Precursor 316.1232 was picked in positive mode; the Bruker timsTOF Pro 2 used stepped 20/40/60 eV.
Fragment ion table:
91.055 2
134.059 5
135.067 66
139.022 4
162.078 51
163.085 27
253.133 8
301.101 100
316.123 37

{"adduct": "[M+H]+", "fragments": "301.101 C14H15N5OS+, 162.078 C7H8N5+, 135.067 C6H7N4+", "neutral_losses": "CH3 (a methyl radical) to 301.101", "formula": "C15H17N5OS", "smiles": "Cc1nnc2ccc(N(C)Cc3ccc(S(C)=O)cc3)nn12"}
